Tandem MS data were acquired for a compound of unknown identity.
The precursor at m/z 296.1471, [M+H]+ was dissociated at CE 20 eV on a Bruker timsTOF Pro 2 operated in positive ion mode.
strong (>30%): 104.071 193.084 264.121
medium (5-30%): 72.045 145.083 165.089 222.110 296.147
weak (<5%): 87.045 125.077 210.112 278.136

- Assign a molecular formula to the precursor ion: C13H21F3NO3+
- Main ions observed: 264.121 C12H17F3NO2+, 222.110 C10H15F3NO+, 193.084 C9H12F3O+, 165.089 C8H12F3+, 145.083 C8H11F2+, 125.077 C8H10F+, 104.071 C4H10NO2+, 72.045 C3H6NO+
- Loss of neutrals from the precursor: CH4O (methanol) to 264.121
- So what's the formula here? C13H20F3NO3
- Which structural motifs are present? ester, amide, methoxy, trifluoromethyl
- Annotated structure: COC(=O)CCNC(=O)CC1CCC(C(F)(F)F)CC1
